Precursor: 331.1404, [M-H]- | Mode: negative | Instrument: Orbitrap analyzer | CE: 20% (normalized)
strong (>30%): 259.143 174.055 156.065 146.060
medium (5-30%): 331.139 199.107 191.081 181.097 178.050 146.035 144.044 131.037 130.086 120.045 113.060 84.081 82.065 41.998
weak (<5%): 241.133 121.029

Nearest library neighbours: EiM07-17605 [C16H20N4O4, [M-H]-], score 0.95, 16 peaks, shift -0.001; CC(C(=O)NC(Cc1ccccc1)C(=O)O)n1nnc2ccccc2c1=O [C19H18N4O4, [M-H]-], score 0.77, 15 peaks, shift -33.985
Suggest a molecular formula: C16H20N4O4
Which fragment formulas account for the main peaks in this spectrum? 146.035 C7H4N3O-, 130.086 C6H12NO2-, 120.045 C7H6NO-, 84.081 C5H10N-, 41.998 CNO-
How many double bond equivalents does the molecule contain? 9
SMILES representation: CC(C)CC(NC(=O)C(C)n1nnc2ccccc2c1=O)C(=O)O
